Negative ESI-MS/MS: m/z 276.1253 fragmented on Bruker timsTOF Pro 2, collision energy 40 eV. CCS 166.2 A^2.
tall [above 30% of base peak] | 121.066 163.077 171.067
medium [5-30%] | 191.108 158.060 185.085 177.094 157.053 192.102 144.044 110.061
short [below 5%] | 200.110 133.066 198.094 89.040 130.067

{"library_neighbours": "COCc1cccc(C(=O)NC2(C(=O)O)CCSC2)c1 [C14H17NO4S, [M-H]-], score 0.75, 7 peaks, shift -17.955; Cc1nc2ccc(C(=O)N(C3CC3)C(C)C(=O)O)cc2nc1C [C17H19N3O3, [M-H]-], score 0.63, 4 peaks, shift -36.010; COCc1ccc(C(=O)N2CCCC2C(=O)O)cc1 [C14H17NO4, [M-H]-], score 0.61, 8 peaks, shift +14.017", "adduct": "[M-H]-", "neutral_mass": "277.1314", "formula": "C15H19NO4", "groups": "carboxylic acid, amide, methoxy, benzene ring", "smiles": "COCc1cccc(C(=O)N(C2CC2)C(C)C(=O)O)c1"}
